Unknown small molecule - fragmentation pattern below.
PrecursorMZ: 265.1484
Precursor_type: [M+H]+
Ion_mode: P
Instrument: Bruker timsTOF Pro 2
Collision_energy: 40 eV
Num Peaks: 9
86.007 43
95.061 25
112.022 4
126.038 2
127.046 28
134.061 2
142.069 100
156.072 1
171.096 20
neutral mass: 264.1409
precursor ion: C13H21N4S+
fragments: 171.096 C8H15N2S+; 142.069 C7H12NS+; 127.046 C6H9NS+; 95.061 C5H7N2+; 86.007 C3H4NS+
formula: C13H20N4S
rdbe: 6
groups: secondary amine, pyrazole, thiazole
smiles: c1(C(C)NCc2cnc(C(C)(C)C)s2)cn[nH]c1
